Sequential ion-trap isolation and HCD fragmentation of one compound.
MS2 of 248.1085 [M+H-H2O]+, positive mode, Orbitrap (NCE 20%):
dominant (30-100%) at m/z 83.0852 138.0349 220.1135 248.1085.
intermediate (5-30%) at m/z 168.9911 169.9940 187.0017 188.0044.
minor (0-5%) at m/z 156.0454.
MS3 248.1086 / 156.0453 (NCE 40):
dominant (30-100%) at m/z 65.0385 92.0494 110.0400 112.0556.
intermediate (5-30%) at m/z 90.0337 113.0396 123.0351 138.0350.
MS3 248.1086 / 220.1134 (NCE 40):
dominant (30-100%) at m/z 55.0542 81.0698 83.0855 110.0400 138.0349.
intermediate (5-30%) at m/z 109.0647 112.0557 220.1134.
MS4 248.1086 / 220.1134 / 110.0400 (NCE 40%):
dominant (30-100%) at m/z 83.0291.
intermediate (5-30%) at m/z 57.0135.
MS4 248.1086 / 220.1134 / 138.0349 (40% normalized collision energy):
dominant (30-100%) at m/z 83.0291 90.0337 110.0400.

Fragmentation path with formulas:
C14H15FNO2+, minus CO gives C13H15FNO+, minus C7H10O gives C6H5FN+
C14H15FNO2+, minus CO gives C13H15FNO+, minus C6H10 gives C7H5FNO+
FORMULA: C14H16FNO3
NAME: 2-[(2-fluorophenyl)carbamoyl]cyclohexane-1-carboxylic acid
SMILES: O=C(O)C1CCCCC1C(=O)Nc1ccccc1F
